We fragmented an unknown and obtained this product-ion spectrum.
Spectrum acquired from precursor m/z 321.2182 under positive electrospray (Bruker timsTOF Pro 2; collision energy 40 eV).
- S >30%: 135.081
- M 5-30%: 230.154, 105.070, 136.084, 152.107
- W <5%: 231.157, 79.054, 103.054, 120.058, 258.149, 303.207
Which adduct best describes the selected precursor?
[M+H]+
Suggest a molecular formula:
C18H28N2O3
SMILES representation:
COc1ccc(CCN2CCCC(O)(CC(=O)N(C)C)C2)cc1
Give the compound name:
2-{3-hydroxy-1-[2-(4-methoxyphenyl)ethyl]piperidin-3-yl}-N,N-dimethylacetamide
